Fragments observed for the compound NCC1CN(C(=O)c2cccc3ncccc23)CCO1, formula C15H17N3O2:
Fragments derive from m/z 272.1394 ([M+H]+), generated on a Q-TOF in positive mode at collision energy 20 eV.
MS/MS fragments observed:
mass: [100.076,128.050,156.045,158.060,217.098,243.113,255.113,272.140]
i: [4,4,97,33,2,16,6,100]
